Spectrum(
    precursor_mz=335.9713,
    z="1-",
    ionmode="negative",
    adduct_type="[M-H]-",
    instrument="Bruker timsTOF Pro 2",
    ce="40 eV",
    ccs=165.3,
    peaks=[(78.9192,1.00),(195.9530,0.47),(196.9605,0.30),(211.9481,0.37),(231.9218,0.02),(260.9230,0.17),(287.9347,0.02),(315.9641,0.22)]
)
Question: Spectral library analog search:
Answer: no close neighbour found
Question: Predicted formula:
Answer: C11H13BrFNO3S
Question: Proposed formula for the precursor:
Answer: C11H12BrFNO3S-
Question: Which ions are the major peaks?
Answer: 315.9641 C11H11BrNO3S-; 260.9230 C8H6BrO3S-; 196.9605 C8H6BrO-; 195.9530 C8H5BrO-; 78.9192 Br-
Question: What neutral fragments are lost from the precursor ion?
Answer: FH (hydrogen fluoride) to 315.9641
Question: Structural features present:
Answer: sulfonamide; benzene ring; aryl bromide
Question: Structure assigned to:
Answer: 5-bromo-N-(3-fluoropropyl)-2,3-dihydro-1-benzofuran-7-sulfonamide
Question: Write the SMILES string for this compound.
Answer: O=S(=O)(NCCCF)c1cc(Br)cc2c1OCC2
